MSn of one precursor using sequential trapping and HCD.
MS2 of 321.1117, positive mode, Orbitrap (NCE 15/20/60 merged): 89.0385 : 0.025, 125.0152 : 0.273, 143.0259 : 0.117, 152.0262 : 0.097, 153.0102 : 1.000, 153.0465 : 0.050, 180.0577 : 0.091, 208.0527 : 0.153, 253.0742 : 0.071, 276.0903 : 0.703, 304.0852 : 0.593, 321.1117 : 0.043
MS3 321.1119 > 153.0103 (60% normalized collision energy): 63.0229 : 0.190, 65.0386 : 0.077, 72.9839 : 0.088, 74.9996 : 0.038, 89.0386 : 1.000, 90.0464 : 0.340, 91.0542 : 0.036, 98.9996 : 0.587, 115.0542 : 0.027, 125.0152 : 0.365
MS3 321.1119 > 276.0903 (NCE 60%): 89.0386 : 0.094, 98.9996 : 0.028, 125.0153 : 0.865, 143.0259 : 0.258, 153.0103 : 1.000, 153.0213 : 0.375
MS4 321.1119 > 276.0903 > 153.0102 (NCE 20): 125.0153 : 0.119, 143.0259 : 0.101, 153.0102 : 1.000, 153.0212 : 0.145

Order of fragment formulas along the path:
C15H18ClN4O2+ -(C7H12N4O)-> C8H6ClO+
C15H18ClN4O2+ -(CH3NO)-> C14H15ClN3O+ -(C6H9N3)-> C8H6ClO+
Q: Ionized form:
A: [M+H]+
Q: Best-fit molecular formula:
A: C15H17ClN4O2
Q: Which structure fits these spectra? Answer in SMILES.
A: Cc1cc(C(=O)NC(C)(Cn2cccn2)C(N)=O)ccc1Cl
